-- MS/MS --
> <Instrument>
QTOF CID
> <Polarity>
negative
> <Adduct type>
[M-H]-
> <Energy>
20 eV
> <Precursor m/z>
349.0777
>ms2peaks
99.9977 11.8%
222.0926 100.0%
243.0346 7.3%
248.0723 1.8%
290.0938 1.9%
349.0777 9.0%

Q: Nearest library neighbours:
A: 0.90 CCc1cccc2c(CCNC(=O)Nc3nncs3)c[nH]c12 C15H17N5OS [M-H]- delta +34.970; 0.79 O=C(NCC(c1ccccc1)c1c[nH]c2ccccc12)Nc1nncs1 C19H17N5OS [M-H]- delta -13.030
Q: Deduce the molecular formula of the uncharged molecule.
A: C18H14N4O2S
Q: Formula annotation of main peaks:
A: 243.0346 C11H7N4OS-; 222.0926 C15H12NO-; 99.9977 C2H2N3S-
Q: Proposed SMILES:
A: O=C(Nc1nncs1)NC(c1ccccc1)c1cc2ccccc2o1
